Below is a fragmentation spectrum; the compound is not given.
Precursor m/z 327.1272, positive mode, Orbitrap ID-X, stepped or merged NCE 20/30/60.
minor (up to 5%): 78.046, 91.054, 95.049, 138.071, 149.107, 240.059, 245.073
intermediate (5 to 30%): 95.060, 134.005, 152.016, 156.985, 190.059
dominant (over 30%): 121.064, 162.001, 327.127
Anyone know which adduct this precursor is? [M+H]+
Q: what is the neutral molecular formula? C17H18N4OS
Calc. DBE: 11
functional_groups: amide; benzene ring; piperidine; pyrazole; thiazole
In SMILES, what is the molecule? Cn1cc(C2CCCN(C(=O)c3ccc4ncsc4c3)C2)cn1
